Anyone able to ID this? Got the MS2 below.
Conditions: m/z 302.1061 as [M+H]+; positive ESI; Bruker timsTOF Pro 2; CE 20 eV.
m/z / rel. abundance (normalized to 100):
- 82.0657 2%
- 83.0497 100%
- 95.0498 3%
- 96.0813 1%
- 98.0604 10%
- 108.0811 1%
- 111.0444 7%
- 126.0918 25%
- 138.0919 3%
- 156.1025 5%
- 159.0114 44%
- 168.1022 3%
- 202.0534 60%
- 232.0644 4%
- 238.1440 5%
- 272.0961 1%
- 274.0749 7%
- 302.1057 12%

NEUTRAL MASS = 301.0984
PRECURSOR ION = C13H20NO5S+
FRAGMENTS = 202.0534 C8H12NO3S+, 159.0114 C6H7O3S+, 126.0918 C7H12NO+, 98.0604 C5H8NO+, 83.0497 C5H7O+
FORMULA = C13H19NO5S
RDBE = 5
GROUPS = sulfonamide; morpholine; furan
SMILES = Cc1cc(S(=O)(=O)N2CCOCC23CCOC3)c(C)o1
